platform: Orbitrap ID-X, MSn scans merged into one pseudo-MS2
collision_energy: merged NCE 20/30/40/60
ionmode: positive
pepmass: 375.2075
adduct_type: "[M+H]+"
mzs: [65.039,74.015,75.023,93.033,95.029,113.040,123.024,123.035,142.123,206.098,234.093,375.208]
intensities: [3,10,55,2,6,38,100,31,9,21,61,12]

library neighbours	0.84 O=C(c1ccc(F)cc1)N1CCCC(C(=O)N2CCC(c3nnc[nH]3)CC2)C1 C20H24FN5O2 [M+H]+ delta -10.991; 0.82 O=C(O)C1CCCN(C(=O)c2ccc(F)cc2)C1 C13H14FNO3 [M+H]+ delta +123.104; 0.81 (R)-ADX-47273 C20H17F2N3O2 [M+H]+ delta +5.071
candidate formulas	C13H31FN4O5S (+0.8 ppm), C21H27FN2O3 (-0.9 ppm), C14H24F2N8O2 (+3.2 ppm), C21H30ClF3 (+3.8 ppm); 29 CHNOPSFCl formulas within 5 ppm
formula	C21H27FN2O3
smiles	O=C(c1ccc(F)cc1)N1CCCC(C(=O)N2CCOC3CCCCC32)C1
